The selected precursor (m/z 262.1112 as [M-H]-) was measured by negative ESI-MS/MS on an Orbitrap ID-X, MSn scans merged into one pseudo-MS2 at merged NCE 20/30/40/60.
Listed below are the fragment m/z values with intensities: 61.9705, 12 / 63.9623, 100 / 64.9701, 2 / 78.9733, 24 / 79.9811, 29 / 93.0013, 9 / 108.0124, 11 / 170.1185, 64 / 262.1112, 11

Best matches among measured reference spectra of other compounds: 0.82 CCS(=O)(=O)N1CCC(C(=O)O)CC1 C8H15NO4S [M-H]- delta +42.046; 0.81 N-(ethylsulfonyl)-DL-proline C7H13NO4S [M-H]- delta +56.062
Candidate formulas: C12H14FN5O (+0.9 ppm), C14H18ClN3 (-1.7 ppm), C11H21NO4S (-2.5 ppm), C12H22FNS2 (+2.7 ppm), C9H15F2N5O2 (-3.4 ppm)
Anyone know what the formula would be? C11H21NO4S
Assign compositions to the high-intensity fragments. 170.1185 C9H16NO2-; 108.0124 C2H6NO2S-; 93.0013 C2H5O2S-; 79.9811 H2NO2S-; 78.9733 HNO2S-; 63.9623 O2S-; 61.9705 NOS-
Index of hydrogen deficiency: 2
Any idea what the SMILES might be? CCS(=O)(=O)NC(CC1CCCCC1)C(=O)O
